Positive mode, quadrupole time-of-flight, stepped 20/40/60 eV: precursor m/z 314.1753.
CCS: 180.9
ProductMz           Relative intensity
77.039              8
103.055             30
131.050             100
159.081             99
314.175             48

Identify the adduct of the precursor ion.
[M+H]+
What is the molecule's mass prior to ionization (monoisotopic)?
313.1678
What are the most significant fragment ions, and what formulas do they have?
159.081 C11H11O+, 131.050 C9H7O+, 103.055 C8H7+, 77.039 C6H5+
Diagnostic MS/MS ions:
77.039 = phenyl
Which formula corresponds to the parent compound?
C19H23NO3
Structure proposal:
C1(C(=O)O)CN(C(=O)c2ccc(C3CCC3)cc2)CC1C1CC1
